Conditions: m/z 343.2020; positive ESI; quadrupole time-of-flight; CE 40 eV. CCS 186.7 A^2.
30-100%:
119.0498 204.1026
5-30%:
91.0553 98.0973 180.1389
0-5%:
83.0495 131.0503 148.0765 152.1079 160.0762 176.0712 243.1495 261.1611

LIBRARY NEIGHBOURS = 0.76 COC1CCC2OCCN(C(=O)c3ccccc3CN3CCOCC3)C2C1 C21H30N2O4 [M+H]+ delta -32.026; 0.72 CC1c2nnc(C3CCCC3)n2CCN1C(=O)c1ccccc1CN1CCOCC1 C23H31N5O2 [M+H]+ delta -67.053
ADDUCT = [M+H]+
CANDIDATE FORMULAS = C20H26N2O3 (+1.1 ppm), C14H32Cl2N4O (-1.7 ppm), C13H31N2O6P (+8.0 ppm), C15H32F2N2S2 (-8.1 ppm); 38 CHNOPSFCl formulas within 10 ppm
FORMULA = C20H26N2O3
SMILES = O=C(NCCCN(C(=O)C1CCC1)C1CC1)C1COc2ccccc21
